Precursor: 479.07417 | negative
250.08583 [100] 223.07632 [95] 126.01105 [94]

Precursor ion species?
[M+Cl]-
Which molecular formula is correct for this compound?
C23H19ClF2N2O3
Formula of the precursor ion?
C23H19Cl2F2N2O3-
Determine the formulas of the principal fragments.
223.07632 C15H11O2-; 126.01105 C6H5ClN-
Identify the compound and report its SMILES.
O=C(Nc1ccc(Cl)cc1)C1CN(C(=O)c2cccc(-c3ccco3)c2)CC(F)(F)C1
Instrument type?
Orbitrap ID-X
Which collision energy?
NCE 60%
